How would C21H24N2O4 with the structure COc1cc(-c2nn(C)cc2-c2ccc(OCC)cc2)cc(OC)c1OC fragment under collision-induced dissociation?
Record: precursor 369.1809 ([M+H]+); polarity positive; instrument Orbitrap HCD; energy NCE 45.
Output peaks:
big peaks [> 30 %]: m/z 339.1348 [C19H19N2O4+], 307.1083 [C18H15N2O3+], 336.1477 [C20H20N2O3+], 293.1294 [C18H17N2O2+], 280.1216 [C17H16N2O2+], 321.1241 [C19H17N2O3+], 308.1532 [C19H20N2O2+], 369.1818 [C21H25N2O4+], 279.1137 [C17H15N2O2+], 323.1398 [C19H19N2O3+]
mid-size peaks [5–30 %]: m/z 307.1453 [C19H19N2O2+], 311.1400 [C18H19N2O3+]
